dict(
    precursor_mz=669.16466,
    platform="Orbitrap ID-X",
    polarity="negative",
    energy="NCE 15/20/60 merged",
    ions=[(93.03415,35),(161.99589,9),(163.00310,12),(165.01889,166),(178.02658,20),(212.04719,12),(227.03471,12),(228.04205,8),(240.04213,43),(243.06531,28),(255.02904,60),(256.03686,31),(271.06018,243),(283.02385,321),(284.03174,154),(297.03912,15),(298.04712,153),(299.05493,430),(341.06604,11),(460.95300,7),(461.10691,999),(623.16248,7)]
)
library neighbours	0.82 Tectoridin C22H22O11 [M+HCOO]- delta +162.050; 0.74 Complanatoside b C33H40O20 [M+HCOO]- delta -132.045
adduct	[M+HCOO]-
neutral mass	624.1690
formula	C28H32O16
rdbe	13
class	Flavonoids / Flavonoid glycosides
np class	Shikimates and Phenylpropanoids > Flavonoids
smiles	COc1cc(O)c2c(=O)c(OC3OC(CO)C(O)C(O)C3O)c(-c3ccc(OC4OC(CO)C(O)C(O)C4O)cc3)oc2c1
name	Complanatuside
reported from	Astragalus complanatus, Anthyllis onobrychoides
